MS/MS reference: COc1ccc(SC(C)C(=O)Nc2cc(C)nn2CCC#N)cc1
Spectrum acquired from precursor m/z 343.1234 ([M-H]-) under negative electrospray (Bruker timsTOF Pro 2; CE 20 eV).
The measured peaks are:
96.057(4%), 123.998(3%), 139.022(12%), 150.067(6%), 290.098(100%)
